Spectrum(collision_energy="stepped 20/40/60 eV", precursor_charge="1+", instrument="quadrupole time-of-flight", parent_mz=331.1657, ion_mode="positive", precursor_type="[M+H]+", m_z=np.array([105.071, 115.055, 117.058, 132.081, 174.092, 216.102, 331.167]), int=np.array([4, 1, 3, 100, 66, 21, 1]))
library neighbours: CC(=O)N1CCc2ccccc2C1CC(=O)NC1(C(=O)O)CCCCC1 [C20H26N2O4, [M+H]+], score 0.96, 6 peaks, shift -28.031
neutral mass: 330.1580
formula: C18H22N2O4
fragments: 216.102 C13H14NO2+, 174.092 C11H12NO+, 132.081 C9H10N+, 117.058 C8H7N+, 105.071 C8H9+
smiles: CC(=O)N1CCc2ccccc2C1CC(=O)N(CC(=O)O)C1CC1
